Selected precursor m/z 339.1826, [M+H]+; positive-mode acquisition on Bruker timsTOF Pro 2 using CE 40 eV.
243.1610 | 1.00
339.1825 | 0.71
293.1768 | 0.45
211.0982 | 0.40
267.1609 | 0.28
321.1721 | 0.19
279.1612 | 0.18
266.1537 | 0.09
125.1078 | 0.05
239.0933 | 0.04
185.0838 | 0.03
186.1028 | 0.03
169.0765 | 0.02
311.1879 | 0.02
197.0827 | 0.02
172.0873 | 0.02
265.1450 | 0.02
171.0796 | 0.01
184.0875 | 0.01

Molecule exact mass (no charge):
338.1743
Possible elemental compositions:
C19H22N4O2 (+3.1 ppm), C14H20F2N8 (-7.6 ppm), C12H19FN10O (+7.7 ppm), C24H22N2 (-8.8 ppm), C9H26N10S2 (-8.9 ppm); 36 CHNOPSFCl formulas within 10 ppm
Give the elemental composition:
C19H22N4O2
Fragment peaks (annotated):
321.1721 C19H21N4O+, 293.1768 C18H21N4+, 279.1612 C17H19N4+, 267.1609 C16H19N4+, 211.0982 C12H11N4+
Q: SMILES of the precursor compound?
C1CCCC(c2nc3c4ccccc4nc(CCCC(=O)O)n3n2)C1
